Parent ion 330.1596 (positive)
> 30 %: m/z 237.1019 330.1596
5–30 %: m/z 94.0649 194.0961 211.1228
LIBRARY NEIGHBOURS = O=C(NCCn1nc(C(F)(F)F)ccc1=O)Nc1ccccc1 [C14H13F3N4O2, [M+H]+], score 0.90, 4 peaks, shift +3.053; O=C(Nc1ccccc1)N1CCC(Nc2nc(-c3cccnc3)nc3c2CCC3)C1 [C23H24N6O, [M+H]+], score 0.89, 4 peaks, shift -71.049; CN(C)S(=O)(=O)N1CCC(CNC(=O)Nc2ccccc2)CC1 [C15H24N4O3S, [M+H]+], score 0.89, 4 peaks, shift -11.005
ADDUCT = [M+H]+
NEUTRAL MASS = 329.1528
CANDIDATE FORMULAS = C13H23N5O3S (+0.5 ppm), C21H19N3O (-1.5 ppm), C12H25ClFN3O4 (+1.7 ppm), C10H24FN5O4S (-3.0 ppm), C8H18F3N9O2 (-3.7 ppm); 20 CHNOPSFCl formulas within 5 ppm
FORMULA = C21H19N3O
RDBE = 14
SMILES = CC(=NNC(=O)Nc1ccccc1)c1ccc(-c2ccccc2)cc1
INSTRUMENT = Orbitrap ID-X
COLLISION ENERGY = NCE 20
